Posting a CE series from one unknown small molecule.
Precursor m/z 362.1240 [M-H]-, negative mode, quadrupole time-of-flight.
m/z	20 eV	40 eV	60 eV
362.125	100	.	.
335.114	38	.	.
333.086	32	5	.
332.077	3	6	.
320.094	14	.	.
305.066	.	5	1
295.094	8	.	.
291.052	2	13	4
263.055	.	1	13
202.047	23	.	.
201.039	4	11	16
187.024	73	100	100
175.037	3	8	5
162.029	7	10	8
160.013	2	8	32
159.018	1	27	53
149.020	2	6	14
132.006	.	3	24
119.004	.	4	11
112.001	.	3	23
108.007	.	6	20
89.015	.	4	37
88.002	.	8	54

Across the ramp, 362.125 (C17H15F3N5O-) is the base peak at the low end and 187.024 (C6H2F3N4-) at the high end.
What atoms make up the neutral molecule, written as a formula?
C17H16F3N5O
Structure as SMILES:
CCOc1cccc(C2CC2Nc2ccc3nnc(C(F)(F)F)n3n2)c1
